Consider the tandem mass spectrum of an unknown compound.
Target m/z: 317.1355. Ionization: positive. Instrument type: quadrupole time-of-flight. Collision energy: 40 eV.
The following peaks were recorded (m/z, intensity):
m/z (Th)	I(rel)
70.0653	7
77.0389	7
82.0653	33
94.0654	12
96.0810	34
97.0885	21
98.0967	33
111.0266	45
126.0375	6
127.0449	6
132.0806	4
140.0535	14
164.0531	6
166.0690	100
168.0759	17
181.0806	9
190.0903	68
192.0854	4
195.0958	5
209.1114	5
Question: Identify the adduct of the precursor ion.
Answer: [M+H]+
Question: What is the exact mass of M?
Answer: 316.1279
Question: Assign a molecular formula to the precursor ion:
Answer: C14H25N2O2S2+
Question: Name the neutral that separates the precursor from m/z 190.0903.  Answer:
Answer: C6H9NS
Question: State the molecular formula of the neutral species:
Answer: C14H24N2O2S2
Question: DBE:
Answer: 4
Question: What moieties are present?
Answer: tertiary amine; thiazole
Question: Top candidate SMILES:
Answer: CCc1nc2c(s1)C(N(C)CCS(=O)(=O)CC)CCC2
